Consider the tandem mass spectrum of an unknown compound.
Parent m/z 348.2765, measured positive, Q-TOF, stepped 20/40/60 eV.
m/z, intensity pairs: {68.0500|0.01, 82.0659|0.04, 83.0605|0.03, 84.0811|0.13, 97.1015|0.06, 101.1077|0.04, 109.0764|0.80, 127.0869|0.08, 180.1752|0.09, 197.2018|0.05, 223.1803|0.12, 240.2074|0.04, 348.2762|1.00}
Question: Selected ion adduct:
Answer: [M+H]+
Question: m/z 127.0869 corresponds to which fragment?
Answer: C6H11N2O+
Question: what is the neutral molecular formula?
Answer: C19H33N5O
Question: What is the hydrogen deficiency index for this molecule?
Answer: 6
Question: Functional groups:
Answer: tertiary amine, urea, piperidine, pyrazole
Question: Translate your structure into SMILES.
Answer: c1c(C(C)NC(=O)NC2CCN(C3CCC(C)CC3)CC2)cnn1C
